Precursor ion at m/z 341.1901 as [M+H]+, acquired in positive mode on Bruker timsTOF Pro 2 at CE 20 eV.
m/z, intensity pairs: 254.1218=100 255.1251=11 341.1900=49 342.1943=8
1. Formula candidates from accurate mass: C17H28N2O3S (+2.2 ppm), C15H33O4PS (-2.6 ppm), C18H21FN6 (+4.9 ppm), C17H25FN2O4 (+8.8 ppm), C22H28OS (-9.6 ppm); 41 CHNOPSFCl formulas within 10 ppm
2. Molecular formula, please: C17H28N2O3S
3. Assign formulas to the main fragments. 254.1218 C13H20NO2S+
4. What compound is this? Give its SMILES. CCN(CCS(=O)(=O)c1cc(C)ccc1C)CC(=O)NC(C)C
